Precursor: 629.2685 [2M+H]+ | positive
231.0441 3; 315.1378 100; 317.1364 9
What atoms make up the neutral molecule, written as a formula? C14H22N2O4S
Unsaturation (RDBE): 5
Instrument: Bruker timsTOF Pro 2
Energy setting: 20 eV
Collision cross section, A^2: 237.6
